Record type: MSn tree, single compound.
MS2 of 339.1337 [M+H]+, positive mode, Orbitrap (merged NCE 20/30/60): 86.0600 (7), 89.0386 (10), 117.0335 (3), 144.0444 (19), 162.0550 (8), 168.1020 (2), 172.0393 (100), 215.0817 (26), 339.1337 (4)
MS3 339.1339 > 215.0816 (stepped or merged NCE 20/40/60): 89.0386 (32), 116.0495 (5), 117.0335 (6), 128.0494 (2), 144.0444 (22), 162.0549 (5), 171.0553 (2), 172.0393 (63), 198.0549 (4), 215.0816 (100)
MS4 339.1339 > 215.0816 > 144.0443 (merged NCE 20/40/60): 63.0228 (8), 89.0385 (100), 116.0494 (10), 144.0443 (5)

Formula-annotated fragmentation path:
C19H19N2O4+ -(C7H8O2)-> C12H11N2O2+ -(C3H5NO)-> C9H6NO+
- MolecularFormula: C19H18N2O4
- Report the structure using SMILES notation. Cc1ccc(C2COCCN2C(=O)c2c[nH]c(=O)c3ccccc23)o1
